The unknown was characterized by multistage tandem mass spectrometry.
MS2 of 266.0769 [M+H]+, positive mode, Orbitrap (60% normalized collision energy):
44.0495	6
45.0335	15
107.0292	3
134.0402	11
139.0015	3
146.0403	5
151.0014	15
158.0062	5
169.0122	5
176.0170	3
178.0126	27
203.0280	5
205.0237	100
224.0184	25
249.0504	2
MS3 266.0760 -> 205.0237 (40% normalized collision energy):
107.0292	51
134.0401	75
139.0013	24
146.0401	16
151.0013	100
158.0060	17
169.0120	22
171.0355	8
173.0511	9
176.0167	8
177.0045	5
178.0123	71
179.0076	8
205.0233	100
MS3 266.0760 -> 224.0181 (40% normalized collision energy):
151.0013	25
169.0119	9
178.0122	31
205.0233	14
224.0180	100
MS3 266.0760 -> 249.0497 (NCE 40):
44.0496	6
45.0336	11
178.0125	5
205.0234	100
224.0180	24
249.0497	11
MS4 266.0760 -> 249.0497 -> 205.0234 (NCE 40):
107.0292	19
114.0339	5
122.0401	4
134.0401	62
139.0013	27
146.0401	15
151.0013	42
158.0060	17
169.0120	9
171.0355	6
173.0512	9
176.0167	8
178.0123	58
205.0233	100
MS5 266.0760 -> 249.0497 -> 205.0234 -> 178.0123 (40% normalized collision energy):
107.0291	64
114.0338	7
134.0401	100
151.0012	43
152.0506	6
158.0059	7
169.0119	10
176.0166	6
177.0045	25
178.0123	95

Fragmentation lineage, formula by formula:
C12H13FN3OS+ -(C2H7NO)-> C10H6FN2S+
C12H13FN3OS+ -(H3N)-> C12H10FN2OS+ -(C2H4O)-> C10H6FN2S+ -(CHN)-> C9H5FNS+
1. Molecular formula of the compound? C12H12FN3OS
2. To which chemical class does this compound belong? Azoles / Thiazoles
3. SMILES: s1cnc(C(=O)NCCN)c1-c1cccc(F)c1
